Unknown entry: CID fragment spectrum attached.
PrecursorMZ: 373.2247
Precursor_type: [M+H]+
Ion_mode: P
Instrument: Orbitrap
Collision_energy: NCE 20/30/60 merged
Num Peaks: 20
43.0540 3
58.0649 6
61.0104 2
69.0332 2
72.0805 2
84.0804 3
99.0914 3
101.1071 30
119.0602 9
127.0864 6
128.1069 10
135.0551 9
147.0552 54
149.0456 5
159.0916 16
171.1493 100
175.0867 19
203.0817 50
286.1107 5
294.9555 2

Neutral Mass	372.2161
Precursor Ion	C20H29N4O3+
Formula	C20H28N4O3
Smiles	CC(C)C(=O)N1CCCN(C(=O)Nc2ccccc2N2CCCC2=O)CC1
